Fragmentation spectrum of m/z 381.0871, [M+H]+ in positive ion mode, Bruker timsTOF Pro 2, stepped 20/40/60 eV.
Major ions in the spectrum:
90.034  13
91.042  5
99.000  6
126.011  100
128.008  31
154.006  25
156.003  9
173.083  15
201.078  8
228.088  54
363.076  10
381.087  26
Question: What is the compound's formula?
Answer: C18H13ClN6O2
Question: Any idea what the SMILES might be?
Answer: O=C(Cc1ccc(Cl)cn1)Nc1ccc(-n2ncc3c(=O)[nH]cnc32)cc1
